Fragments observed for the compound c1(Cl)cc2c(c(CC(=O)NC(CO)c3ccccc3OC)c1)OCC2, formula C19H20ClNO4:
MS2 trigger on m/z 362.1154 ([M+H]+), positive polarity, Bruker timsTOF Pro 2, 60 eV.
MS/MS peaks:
strong (>30%): 91.0543 103.0545 139.0314 167.0266
medium (5-30%): 77.0387 79.0542 90.0465 105.0701 107.0494 108.0571 109.0646 118.0417 121.0651 133.0653
